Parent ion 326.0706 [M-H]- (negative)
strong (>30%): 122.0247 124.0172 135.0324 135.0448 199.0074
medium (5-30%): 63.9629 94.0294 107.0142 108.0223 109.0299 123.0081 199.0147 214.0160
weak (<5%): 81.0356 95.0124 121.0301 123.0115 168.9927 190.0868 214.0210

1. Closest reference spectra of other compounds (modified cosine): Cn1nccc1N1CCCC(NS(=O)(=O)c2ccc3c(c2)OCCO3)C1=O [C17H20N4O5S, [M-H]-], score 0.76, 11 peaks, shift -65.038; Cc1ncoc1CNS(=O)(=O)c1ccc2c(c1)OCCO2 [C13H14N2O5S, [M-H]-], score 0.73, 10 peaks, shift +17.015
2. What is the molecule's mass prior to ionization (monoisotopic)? 327.0777
3. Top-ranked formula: C14H17NO6S
4. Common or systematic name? 1-(2,3-dihydro-1,4-benzodioxine-6-sulfonyl)piperidine-4-carboxylic acid
5. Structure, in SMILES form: C1(C(=O)O)CCN(S(=O)(=O)c2ccc3c(c2)OCCO3)CC1
6. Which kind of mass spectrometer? Bruker timsTOF Pro 2
7. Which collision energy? 60 eV
8. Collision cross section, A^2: 172.4
